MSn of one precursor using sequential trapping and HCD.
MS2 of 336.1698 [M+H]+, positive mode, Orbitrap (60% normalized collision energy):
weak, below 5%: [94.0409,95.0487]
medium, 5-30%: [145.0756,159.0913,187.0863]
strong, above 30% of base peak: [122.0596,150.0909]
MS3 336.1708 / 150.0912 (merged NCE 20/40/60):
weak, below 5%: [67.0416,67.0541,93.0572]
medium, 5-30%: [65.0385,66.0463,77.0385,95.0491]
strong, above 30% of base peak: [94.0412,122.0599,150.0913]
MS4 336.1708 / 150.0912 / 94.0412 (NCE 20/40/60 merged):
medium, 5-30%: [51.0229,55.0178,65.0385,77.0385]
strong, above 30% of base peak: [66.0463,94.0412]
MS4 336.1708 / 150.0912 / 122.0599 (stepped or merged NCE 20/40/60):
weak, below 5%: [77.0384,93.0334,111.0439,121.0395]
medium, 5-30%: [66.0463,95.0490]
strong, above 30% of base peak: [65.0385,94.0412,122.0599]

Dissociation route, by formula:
C20H22N3O2+, minus C11H10N2O gives C9H12NO+, minus C3H6N gives C6H6O+
C20H22N3O2+, minus C11H10N2O gives C9H12NO+, minus C2H4 gives C7H8NO+
1. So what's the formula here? C20H21N3O2
2. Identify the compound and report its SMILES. CCOc1ccc(N2CC(c3nc4ccc(C)cc4[nH]3)CC2=O)cc1
